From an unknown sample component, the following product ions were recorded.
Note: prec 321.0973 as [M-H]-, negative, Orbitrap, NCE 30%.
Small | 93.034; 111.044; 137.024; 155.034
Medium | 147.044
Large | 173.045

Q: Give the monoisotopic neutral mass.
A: 322.1053
Q: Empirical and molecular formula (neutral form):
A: C16H18O7
Q: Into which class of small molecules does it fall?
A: Organooxygen compounds
Q: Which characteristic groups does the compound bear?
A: carboxylic acid, ester, alcohol, benzene ring
Q: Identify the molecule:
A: 4-O-Cinnamoylquinic acid
Q: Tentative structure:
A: OC1CC(O)(C(=O)O)CC(O)C1OC(=O)C=Cc1ccccc1
Q: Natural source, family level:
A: Santalaceae
